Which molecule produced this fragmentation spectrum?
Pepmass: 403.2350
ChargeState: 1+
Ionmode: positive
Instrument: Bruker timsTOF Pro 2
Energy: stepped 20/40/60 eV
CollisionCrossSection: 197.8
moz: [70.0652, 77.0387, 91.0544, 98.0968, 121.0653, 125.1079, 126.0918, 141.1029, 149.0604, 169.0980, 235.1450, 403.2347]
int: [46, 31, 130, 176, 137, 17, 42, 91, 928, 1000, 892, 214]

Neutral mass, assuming [M+H]+: 403.2350 - 1.0073 = 402.2277 Da.
Of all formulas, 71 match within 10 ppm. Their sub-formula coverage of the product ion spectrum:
C18H31FN4O5 -0.3 ppm, 100%
C14H30N10O2S +0.8 ppm, 100%
C21H30N4O4 +2.5 ppm, 100%
Candidate C21H30N4O4 preferred (+2.5 ppm, RDBE 9); candidates such as C18H31FN4O5 achieve the same coverage only with more heteroatom kinds.
Fragments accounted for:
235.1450 C13H19N2O2+, loss of C8H12N2O2
169.0980 C8H13N2O2+, loss of C13H18N2O2
149.0604 C9H9O2+, loss of C12H22N4O2
141.1029 C7H13N2O+, loss of C14H18N2O3
126.0918 C7H12NO+, loss of C14H19N3O3
121.0653 C8H9O+, loss of C13H22N4O3
98.0968 C6H12N+, loss of C15H19N3O4
91.0544 C7H7+, loss of C14H24N4O4
70.0652 C4H8N+, loss of C17H23N3O4
Best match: N-(1-ethyl-2-oxopiperidin-3-yl)-4-(3-methoxy-4-methylbenzoyl)piperazine-1-carboxamide (C21H30N4O4), SMILES CCN1CCCC(NC(=O)N2CCN(C(=O)c3ccc(C)c(OC)c3)CC2)C1=O
